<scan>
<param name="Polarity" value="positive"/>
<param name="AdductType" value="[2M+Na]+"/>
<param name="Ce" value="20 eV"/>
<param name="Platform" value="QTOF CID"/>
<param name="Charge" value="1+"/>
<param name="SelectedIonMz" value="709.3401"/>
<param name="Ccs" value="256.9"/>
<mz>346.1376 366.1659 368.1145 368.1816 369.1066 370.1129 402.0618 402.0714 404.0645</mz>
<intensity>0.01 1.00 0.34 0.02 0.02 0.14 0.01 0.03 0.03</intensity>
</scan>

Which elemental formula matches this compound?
C18H24F3NO2
